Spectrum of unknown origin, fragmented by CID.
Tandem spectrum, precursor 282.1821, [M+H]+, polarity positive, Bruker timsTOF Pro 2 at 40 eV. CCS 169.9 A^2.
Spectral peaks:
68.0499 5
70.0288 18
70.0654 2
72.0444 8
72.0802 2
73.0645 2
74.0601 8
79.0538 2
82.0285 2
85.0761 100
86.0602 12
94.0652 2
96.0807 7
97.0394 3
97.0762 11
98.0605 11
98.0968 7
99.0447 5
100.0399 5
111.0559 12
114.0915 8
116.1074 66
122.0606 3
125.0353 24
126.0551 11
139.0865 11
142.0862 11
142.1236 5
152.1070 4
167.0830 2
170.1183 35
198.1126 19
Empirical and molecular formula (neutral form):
C14H23N3O3
Tentative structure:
CCCc1noc(CCC(=O)N2CCOC(CC)C2)n1
